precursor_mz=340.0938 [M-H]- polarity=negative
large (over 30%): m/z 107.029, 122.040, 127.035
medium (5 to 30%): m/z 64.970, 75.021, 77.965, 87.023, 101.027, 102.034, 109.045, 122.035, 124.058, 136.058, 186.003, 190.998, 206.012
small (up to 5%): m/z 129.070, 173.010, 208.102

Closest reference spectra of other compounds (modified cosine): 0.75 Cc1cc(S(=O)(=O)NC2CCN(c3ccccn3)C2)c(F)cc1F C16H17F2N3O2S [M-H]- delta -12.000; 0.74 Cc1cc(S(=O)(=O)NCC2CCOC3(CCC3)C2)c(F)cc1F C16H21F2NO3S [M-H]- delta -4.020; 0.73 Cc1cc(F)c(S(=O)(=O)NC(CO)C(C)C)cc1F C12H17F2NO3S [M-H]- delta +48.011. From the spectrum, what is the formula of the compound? C15H17F2N3O2S. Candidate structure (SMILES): Cc1cc(S(=O)(=O)NCC2CCn3ccnc3C2)c(F)cc1F. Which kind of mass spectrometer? Bruker timsTOF Pro 2. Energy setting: 60 eV. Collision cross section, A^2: 194.8.
